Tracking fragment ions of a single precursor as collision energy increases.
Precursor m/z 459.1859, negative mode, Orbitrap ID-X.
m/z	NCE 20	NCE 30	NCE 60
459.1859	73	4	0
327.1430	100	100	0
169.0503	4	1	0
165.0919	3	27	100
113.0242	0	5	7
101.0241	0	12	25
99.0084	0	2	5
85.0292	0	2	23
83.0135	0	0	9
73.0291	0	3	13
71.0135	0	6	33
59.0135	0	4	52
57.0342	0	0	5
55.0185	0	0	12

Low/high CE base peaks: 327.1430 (C16H23O7-) / 165.0919 (C10H13O2-).
{"adduct": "[M-H]-", "formula": "C21H32O11", "smiles": "CC(CCc1ccc(O)cc1)OC1OC(COC2OC(CO)C(O)C2O)C(O)C(O)C1O", "name": "6''-Arabinosylrhododendrin"}
